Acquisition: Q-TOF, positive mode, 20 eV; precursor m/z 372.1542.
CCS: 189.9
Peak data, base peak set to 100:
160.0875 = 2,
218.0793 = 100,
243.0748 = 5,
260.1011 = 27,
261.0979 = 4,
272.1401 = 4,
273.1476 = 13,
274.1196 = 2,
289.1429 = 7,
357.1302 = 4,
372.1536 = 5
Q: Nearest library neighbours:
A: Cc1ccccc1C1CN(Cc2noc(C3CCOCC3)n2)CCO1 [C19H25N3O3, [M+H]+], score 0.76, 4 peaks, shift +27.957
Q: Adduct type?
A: [M+H]+
Q: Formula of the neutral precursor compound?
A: C17H20F3N3O3
Q: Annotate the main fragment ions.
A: 357.1302 C16H18F3N3O3+, 260.1011 C11H13F3N3O+, 218.0793 C10H11F3NO+
Q: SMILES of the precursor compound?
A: Cc1ccc(NCc2noc(C3CCOCC3)n2)c(OCC(F)(F)F)c1
